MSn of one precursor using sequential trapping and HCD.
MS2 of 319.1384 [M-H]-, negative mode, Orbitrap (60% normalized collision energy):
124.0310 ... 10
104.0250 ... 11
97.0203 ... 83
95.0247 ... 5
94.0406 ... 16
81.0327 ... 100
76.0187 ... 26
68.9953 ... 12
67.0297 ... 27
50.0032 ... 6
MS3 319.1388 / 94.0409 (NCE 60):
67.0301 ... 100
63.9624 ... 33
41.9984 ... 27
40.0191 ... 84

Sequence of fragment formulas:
C13H18F3N4O2-, minus C9H14F3NO2 gives C4H4N3-
Give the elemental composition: C13H19F3N4O2. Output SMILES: CC1(C)CC(NC(=O)Nc2cnn(CC(F)(F)F)c2)CCO1.
